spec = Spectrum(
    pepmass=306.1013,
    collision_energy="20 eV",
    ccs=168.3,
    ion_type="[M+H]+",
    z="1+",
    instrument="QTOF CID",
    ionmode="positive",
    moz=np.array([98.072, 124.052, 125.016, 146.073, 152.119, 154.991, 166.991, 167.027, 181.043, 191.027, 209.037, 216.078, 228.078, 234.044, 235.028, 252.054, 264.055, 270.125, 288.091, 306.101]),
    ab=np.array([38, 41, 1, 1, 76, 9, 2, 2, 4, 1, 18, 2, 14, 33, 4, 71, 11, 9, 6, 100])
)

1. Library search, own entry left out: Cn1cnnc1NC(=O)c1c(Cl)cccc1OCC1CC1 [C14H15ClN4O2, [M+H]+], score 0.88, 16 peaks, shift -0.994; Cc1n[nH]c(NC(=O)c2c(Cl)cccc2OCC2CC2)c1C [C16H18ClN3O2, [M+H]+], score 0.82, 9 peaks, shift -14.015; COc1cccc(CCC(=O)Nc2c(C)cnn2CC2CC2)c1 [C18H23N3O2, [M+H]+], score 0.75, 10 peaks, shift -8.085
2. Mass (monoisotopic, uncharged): 305.0931
3. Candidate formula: C15H16ClN3O2
4. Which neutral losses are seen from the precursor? H2O (water) to 288.091, ClH (hydrogen chloride) to 270.125
5. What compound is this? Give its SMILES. Cn1ccnc1NC(=O)c1c(Cl)cccc1OCC1CC1
